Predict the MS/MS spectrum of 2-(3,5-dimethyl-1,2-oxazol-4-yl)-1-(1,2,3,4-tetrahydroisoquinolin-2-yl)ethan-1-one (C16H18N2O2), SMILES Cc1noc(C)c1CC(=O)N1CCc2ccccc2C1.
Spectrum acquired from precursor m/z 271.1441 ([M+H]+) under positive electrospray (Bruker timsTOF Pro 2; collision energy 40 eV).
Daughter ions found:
strong (>30%): 142.066
medium (5-30%): 91.055 105.070 110.060 115.055 117.070 132.082 134.097 140.050 160.077
weak (<5%): 68.050
Ion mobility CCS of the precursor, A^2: 167.6
